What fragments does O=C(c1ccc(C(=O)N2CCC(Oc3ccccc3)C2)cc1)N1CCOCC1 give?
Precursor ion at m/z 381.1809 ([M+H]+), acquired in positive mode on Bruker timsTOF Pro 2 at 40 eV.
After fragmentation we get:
strong (above 30% of base peak): 218.0818 | medium (5-30%): 105.0338 / 162.0920 | weak (below 5%): 294.1131 / 190.0865 / 174.0555 / 146.0601 / 287.1391 / 200.0709
